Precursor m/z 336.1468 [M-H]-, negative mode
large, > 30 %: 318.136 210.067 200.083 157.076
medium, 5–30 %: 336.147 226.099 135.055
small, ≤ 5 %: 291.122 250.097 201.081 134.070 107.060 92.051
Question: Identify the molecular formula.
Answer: C18H19N5O2
Question: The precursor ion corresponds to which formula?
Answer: C18H18N5O2-
Question: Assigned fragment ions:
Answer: 318.136 C18H16N5O-; 210.067 C12H8N3O-; 200.083 C11H10N3O-
Question: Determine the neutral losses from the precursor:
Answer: H2O (water) to 318.136
Question: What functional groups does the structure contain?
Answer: amide, alcohol, benzene ring, pyrazole
Question: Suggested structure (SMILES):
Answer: Cc1c(C(=O)NC2CC(O)C2n2cccn2)cnn1-c1ccccc1
Question: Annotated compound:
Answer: N-[(1S,2R,3R)-3-hydroxy-2-(1H-pyrazol-1-yl)cyclobutyl]-5-methyl-1-phenyl-1H-pyrazole-4-carboxamide
Question: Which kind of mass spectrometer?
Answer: Bruker timsTOF Pro 2
Question: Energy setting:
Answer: 20 eV
Question: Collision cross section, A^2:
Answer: 184.7
